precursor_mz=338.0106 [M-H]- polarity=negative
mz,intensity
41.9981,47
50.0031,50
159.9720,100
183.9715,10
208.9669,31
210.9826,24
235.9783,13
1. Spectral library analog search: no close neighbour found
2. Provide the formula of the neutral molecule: C14H11Cl2N3O3
3. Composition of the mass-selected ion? C14H10Cl2N3O3-
4. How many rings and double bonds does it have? 10
5. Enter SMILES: O=C1CC(NC(=O)c2cn(-c3ccc(Cl)c(Cl)c3)cn2)CO1
6. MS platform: Orbitrap ID-X
7. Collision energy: NCE 60%
